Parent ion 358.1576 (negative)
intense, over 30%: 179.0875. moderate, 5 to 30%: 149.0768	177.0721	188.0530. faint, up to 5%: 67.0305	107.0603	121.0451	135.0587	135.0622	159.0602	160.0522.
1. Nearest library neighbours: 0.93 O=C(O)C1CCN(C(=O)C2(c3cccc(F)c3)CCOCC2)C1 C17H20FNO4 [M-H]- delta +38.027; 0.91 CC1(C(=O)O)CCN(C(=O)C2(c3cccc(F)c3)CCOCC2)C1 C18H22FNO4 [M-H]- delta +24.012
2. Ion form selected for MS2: [M-H]-
3. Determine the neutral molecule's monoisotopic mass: 359.1645
4. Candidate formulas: C19H22FN3O3 (+1.0 ppm), C15H28ClF2NO4 (-7.3 ppm), C14H20F3N7O (-9.1 ppm); 65 CHNOPSFCl formulas within 10 ppm
5. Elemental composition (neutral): C19H22FN3O3
6. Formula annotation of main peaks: 188.0530 C11H7FNO-; 179.0875 C11H12FO-; 177.0721 C11H10FO-; 160.0522 C8H6N3O-; 149.0768 C10H10F-
7. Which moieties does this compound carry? amide; alcohol; benzene ring; pyrazole; aryl fluoride
8. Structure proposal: O=C(NC1CC(O)C1n1cccn1)C1(c2cccc(F)c2)CCOCC1
9. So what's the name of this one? 4-(3-fluorophenyl)-N-[(1S,2R,3R)-3-hydroxy-2-(1H-pyrazol-1-yl)cyclobutyl]oxane-4-carboxamide
10. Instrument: Bruker timsTOF Pro 2
11. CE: 40 eV
12. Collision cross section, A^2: 178.6
